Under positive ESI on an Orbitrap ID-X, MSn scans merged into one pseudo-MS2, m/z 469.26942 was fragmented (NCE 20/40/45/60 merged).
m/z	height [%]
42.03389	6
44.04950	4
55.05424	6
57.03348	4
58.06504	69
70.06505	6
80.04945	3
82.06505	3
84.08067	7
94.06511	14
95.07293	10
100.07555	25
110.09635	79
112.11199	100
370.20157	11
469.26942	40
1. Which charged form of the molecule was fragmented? [M+H]+
2. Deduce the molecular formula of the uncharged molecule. C27H36N2O5
3. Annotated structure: COc1ccc(-c2cc3c(c(OCC4CCCN(C)C4)c2)OCCN(C(=O)CC)C3)cc1OC
4. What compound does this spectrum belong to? I-CBP112
